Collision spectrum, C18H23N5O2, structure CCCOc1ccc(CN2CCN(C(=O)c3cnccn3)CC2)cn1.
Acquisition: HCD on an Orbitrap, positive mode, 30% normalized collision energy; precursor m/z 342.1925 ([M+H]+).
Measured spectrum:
strong (>30%): 246.124 [C13H16N3O2+] 175.086 [C10H11N2O+]
medium (5-30%): 342.192 [C18H24N5O2+] 203.081 [C11H11N2O2+]
